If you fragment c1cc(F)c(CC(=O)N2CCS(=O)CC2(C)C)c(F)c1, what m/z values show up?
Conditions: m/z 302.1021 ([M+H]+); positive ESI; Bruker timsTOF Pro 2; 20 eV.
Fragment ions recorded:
127.0356  3, 184.0573  11, 198.0731  100, 246.0401  26
